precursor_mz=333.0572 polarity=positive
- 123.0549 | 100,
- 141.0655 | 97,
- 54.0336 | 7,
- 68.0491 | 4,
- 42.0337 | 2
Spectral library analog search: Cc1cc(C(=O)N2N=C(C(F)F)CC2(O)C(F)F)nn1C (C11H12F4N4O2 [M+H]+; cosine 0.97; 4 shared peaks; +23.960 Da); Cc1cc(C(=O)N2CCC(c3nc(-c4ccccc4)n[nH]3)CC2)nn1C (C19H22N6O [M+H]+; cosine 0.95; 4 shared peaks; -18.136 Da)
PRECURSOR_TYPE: [M+H]+
Molecule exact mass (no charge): 332.0499
Provide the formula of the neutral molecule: C15H13ClN4OS
What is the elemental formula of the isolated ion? C15H14ClN4OS+
Peak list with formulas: 123.0549 C6H7N2O+
Structural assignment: Cc1cn(C)nc1C(=O)Nc1nc(-c2ccc(Cl)cc2)cs1
Instrument: Orbitrap ID-X
Which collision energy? NCE 60
